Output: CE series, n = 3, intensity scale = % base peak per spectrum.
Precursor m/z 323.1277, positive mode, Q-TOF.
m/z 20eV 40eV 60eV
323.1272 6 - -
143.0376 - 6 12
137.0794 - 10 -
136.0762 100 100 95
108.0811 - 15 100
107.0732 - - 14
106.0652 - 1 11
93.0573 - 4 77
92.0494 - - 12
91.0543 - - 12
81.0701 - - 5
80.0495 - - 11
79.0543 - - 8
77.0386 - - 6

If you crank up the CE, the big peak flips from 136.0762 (C8H10NO+) to 108.0811 (C7H10N+).
{"adduct": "[M+H]+", "formula": "C15H19ClN4O2", "smiles": "Cc1cc(C)c(CNC(=O)Cn2nc(C)c(Cl)c2C)c(=O)[nH]1", "name": "2-(4-chloro-3,5-dimethyl-1H-pyrazol-1-yl)-N-[(4,6-dimethyl-2-oxo-1,2-dihydropyridin-3-yl)methyl]acetamide"}
